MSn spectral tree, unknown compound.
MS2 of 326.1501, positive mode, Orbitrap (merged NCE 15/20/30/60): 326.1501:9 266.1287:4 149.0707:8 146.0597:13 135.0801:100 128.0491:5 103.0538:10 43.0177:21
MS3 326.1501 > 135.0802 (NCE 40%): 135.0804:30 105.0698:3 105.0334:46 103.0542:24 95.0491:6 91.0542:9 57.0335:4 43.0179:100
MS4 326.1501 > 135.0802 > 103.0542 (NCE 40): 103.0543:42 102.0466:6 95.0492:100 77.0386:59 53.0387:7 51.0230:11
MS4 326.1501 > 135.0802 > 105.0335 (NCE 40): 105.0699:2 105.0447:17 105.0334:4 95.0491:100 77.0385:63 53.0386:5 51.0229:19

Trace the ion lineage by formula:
C18H20N3O3+ -(C9H9N3O2)-> C9H11O+ -(CH4O)-> C8H7+
C18H20N3O3+ -(C9H9N3O2)-> C9H11O+ -(C2H6)-> C7H5O+
State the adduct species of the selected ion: [M+H]+. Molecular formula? C18H19N3O3. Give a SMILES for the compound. COC(C)(c1ccccc1)c1nc(-c2ccc(C)n(C)c2=O)no1.
